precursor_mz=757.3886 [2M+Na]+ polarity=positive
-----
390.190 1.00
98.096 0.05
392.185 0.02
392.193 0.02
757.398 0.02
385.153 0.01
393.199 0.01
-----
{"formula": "C20H25N5O2", "groups": "amide, pyridine", "smiles": "CC(C)c1nc(C2CCCCCN2C(=O)Cc2c[nH]c3ncccc23)no1", "instrument": "Bruker timsTOF Pro 2", "collision_energy": "stepped 20/40/60 eV", "ccs": "267.8"}
